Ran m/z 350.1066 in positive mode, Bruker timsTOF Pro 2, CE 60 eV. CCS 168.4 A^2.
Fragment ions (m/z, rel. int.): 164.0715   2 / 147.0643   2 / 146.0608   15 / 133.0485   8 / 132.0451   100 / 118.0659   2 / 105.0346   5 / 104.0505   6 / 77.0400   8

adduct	[M+H]+
precursor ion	C17H20NO5S+
fragments	146.0608 C9H8NO+, 132.0451 C8H6NO+, 105.0346 C7H5O+, 104.0505 C7H6N+, 77.0400 C6H5+
formula	C17H19NO5S
groups	ester; methoxy; aniline nitrogen; sulfonamide; benzene ring
smiles	CCN(c1ccccc1C(=O)OC)S(=O)(=O)c1ccccc1OC
